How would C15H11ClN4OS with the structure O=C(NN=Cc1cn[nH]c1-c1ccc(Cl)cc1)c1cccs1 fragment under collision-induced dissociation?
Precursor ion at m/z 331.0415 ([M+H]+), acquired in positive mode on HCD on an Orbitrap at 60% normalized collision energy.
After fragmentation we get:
ProductMz | 85.0104 | 110.0057 | 110.9897 | 126.0007 | 141.0572 | 149.0152 | 179.0371 | 204.0324
Rel. Int. | 12 | 11 | 100 | 11 | 51 | 43 | 24 | 14
assignment | C4H5S+ | C5H4NS+ | C5H3OS+ | C5H4NOS+ | - | - | C9H8ClN2+ | C10H7ClN3+
